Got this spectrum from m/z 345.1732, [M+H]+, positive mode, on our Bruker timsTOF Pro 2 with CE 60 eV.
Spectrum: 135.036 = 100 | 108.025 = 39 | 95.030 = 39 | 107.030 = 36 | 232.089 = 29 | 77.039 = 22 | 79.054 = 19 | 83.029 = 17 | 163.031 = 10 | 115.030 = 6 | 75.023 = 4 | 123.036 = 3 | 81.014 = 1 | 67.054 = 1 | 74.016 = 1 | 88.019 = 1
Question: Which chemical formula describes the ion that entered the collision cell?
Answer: C18H22FN4O2+
Question: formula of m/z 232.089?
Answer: C12H11FN3O+
Question: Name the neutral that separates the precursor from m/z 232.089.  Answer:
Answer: C6H11NO
Question: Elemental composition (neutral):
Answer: C18H21FN4O2
Question: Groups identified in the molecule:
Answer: amide, alcohol, benzene ring, aryl fluoride
Question: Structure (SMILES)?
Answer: CC(C)c1nc(C(=O)NC2C=CC(CO)C2)nn1-c1cccc(F)c1
